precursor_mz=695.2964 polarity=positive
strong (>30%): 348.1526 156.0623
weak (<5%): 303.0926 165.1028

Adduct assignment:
[2M+H]+
Monoisotopic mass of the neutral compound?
347.1445
Elemental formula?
C18H19F2N3O2
What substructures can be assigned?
amide; aniline nitrogen; benzene ring; aryl fluoride
Proposed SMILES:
CN(C)C(=O)c1ccc(NC(=O)CN(C)c2ccc(F)c(F)c2)cc1
Instrument:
Bruker timsTOF Pro 2
Collision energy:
stepped 20/40/60 eV
CCS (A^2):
245.4
